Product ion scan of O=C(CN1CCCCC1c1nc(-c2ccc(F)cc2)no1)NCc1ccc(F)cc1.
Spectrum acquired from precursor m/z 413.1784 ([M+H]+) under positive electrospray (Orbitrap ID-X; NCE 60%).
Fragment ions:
	[96.0807, 100]
	[98.0964, 3]
	[109.0448, 10]
	[249.1405, 10]
